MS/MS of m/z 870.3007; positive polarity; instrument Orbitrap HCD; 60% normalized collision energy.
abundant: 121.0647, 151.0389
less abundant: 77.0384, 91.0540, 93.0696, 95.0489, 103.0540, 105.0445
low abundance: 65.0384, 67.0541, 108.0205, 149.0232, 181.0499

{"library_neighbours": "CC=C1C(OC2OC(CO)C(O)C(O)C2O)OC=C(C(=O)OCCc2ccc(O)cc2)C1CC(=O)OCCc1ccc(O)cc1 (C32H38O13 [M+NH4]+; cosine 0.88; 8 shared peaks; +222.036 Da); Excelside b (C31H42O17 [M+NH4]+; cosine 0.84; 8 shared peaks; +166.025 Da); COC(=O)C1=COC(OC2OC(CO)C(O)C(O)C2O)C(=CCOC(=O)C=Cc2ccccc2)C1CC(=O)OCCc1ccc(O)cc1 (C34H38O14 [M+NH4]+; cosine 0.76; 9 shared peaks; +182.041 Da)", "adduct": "[M+NH4]+", "neutral_mass": "852.2688", "formula": "C39H48O21", "fragments": "151.0389 C8H7O3+, 121.0647 C8H9O+, 103.0540 C8H7+, 93.0696 C7H9+, 91.0540 C7H7+", "diagnostic_ions": "91.0540 = benzyl/tropylium, 77.0384 = phenyl", "smiles": "COC(=O)C1=COC(OC2OC(CO)C(O)C(O)C2O)C(=CCOC(=O)c2ccc(OC3OC(CO)C(O)C(O)C3O)c(OC)c2)C1CC(=O)OCCc1ccc(O)cc1"}
